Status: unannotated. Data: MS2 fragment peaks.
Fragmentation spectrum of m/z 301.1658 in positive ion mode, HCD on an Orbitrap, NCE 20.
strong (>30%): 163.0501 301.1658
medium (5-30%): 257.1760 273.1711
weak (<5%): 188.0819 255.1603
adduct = [M+H]+
neutral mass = 300.1586
precursor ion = C16H21N4O2+
neutral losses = CO (carbon monoxide) to 273.1711
formula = C16H20N4O2
rdbe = 9
groups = amide, lactam, pyridine, piperazine
smiles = C1(CC(C)C)C(=O)NCCN1C(=O)c1cc2cnccc2[nH]1
